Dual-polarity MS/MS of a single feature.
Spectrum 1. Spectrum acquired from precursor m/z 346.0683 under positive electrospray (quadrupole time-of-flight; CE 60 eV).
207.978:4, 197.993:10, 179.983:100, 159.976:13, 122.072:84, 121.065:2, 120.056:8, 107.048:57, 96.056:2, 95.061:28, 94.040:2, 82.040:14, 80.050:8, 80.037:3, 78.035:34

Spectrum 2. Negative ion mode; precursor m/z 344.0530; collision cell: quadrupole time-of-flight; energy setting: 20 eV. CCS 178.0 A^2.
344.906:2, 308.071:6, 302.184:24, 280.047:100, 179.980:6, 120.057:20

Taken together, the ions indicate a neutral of 345.0610 from 346.0683 as [M+H]+; 345.0603 from 344.0530 as [M-H]-.
From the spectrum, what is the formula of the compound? C13H11ClF3N5O
Assigned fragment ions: from the [M+H]+ precursor, 207.978 C7H2ClF3NO+; 179.983 C6H2ClF3N+; 159.976 C6HClF2N+; 82.040 C3H4N3+; 80.050 C5H6N+
Molecular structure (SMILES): c1(C(F)(F)F)cnc(C(=O)NC2(c3nnc[nH]3)CCC2)c(Cl)c1
